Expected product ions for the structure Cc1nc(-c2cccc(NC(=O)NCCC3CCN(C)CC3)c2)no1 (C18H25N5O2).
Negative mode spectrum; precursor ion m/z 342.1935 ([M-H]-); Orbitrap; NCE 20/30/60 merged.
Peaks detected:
S (above 30% of base peak)	83.025 [C3H3N2O-] 132.056 [C7H6N3-] 174.067 [C9H8N3O-]
M (5-30%)	342.193 [C18H24N5O2-]
W (below 5%)	41.014 [CHN2-] 44.998 131.048 [C7H5N3-] 131.061 [C8H7N2-]
